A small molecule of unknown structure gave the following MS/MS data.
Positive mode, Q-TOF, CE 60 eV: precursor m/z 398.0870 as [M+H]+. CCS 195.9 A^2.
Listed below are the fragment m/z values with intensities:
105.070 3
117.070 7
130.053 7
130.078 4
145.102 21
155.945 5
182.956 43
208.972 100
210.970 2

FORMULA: C20H20BrN3O
GROUPS: amide, benzene ring, pyridine, imidazole, aryl bromide
SMILES: c1(CNC(=O)Cc2ccc3c(c2)CCCC3)cn2cc(Br)ccc2n1
